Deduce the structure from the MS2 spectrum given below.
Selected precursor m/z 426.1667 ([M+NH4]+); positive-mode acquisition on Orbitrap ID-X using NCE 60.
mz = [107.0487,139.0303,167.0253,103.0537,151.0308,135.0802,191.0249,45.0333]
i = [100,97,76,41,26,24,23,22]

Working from [M+NH4]+: M = 426.1667 - 18.0338 = 408.1329 Da.
Accurate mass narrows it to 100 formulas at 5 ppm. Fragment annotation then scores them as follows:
C22H26ClFO2S +0.7 ppm, 100%
C21H26FO3PS +1.1 ppm, 100%
C14H18FN10O2P -1.7 ppm, 100%
C15H18ClFN10O -2.2 ppm, 100%
C21H25ClO6 -2.7 ppm, 100%
Parsimony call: C21H25ClO6 (-2.7 ppm, RDBE 9) beats C22H26ClFO2S, which covers the fragments equally but needs more heteroatom kinds.
Going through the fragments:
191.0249 C11H8ClO+, loss of C10H21NO5
167.0253 C9H8ClO+, loss of C12H21NO5
151.0308 C9H8Cl+, loss of C12H21NO6
139.0303 C8H8Cl+, loss of C13H21NO6
135.0802 C9H11O+, loss of C12H18ClNO5
107.0487 C7H7O+, loss of C14H22ClNO5; hydroxybenzyl
103.0537 C8H7+, loss of C13H22ClNO6
45.0333 C2H5O+, loss of C19H24ClNO5
Candidate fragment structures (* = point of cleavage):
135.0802 *Cc1ccc(OCC)cc1
Taken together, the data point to Dapagliflozin (C21H25ClO6; CCOc1ccc(Cc2cc(C3OC(CO)C(O)C(O)C3O)ccc2Cl)cc1).
Q: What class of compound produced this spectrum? Carbohydrates and carbohydrate conjugates
